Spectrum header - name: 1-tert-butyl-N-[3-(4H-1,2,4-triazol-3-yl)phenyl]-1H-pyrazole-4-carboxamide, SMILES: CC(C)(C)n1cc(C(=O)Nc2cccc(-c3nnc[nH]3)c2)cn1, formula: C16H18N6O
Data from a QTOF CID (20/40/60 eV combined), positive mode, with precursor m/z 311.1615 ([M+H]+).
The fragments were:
m/z = 95.024,119.061,134.072,161.083,255.100,311.162
Relative = 30,4,5,38,100,8
CCS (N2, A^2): 187.9
